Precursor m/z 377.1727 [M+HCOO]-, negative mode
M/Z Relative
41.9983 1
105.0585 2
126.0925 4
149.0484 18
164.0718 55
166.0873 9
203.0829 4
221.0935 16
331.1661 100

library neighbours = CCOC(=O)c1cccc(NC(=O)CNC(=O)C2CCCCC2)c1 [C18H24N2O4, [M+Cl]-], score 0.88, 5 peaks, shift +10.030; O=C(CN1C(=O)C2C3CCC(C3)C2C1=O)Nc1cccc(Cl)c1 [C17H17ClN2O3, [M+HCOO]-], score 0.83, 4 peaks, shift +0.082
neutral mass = 332.1736
formula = C18H24N2O4
fragments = 331.1661 C18H23N2O4-; 221.0935 C11H13N2O3-; 203.0829 C11H11N2O2-; 166.0873 C9H12NO2-; 164.0718 C9H10NO2-; 149.0484 C8H7NO2-; 126.0925 C7H12NO-
groups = ester, amide, methoxy, benzene ring
smiles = COC(=O)c1ccc(NC(=O)CNC(=O)C2CCCCC2)c(C)c1
name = Methyl 4-(2-(cyclohexanecarboxamido)acetamido)-3-methylbenzoate
instrument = Orbitrap ID-X
collision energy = merged NCE 15/20/60
